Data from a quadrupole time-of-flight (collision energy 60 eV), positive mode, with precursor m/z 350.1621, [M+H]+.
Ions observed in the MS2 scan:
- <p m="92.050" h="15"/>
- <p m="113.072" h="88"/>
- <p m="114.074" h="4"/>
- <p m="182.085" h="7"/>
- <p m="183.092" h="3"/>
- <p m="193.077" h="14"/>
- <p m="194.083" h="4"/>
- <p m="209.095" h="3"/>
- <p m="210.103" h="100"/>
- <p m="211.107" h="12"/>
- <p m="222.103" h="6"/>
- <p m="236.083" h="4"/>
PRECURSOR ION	C19H20N5O2+
FRAGMENTS	210.103 C13H12N3+; 193.077 C13H9N2+; 182.085 C12H10N2+; 113.072 C5H9N2O+; 92.050 C6H6N+
FORMULA	C19H19N5O2
SMILES	C1CNC(=O)N(CC(=O)Nc2cccc(-c3nc4ccccc4[nH]3)c2)C1
